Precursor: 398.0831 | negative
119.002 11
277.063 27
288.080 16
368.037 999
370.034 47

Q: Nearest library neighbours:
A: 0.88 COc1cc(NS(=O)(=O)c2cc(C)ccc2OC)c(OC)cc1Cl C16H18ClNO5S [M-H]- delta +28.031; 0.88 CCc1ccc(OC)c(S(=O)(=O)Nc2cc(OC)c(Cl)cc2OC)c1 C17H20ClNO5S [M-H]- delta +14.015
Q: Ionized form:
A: [M-H]-
Q: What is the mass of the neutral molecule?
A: 399.0907
Q: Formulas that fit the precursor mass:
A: C18H22ClNO5S (-0.9 ppm), C17H11F6N5 (-3.7 ppm), C22H14ClN5O (+4.2 ppm); 184 CHNOPSFCl formulas within 10 ppm
Q: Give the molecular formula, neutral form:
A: C18H22ClNO5S
Q: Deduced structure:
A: c1(NS(=O)(=O)c2cc(C(C)C)ccc2OC)cc(OC)c(Cl)cc1OC
Q: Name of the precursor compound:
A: N-(4-chloro-2,5-dimethoxyphenyl)-2-methoxy-5-(propan-2-yl)benzene-1-sulfonamide
Q: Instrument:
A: Bruker timsTOF Pro 2
Q: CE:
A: 40 eV
Q: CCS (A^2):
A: 190.3
